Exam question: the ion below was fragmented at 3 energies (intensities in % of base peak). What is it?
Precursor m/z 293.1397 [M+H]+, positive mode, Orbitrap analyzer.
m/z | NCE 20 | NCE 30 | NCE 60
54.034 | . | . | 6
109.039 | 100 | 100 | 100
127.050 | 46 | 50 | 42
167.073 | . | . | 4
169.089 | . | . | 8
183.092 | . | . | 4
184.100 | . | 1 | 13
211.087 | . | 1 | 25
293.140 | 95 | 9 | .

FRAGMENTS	211.087 C13H11N2O+, 184.100 C12H12N2+, 109.039 C5H5N2O+
FORMULA	C17H16N4O
SMILES	c1cnccc1Cc1ccc(NC(=O)c2ccn(C)n2)cc1
